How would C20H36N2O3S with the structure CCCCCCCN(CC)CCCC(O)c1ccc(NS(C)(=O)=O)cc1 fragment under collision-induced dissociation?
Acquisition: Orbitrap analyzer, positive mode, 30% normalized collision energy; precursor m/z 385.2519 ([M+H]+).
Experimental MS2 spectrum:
117.070 | 38 <C9H9+> / 119.073 | 38 <C8H9N+> / 144.081 | 999 <C10H10N+> / 144.175 | 57 <C9H22N+> / 145.089 | 86 <C10H11N+> / 154.159 | 211 <C10H20N+> / 156.175 | 109 <C10H22N+> / 182.191 | 100 <C12H24N+> / 203.155 | 59 <C13H19N2+> / 224.074 | 329 <C11H14NO2S+> / 367.241 | 764 <C20H35N2O2S+> / 385.252 | 40 <C20H37N2O3S+>.
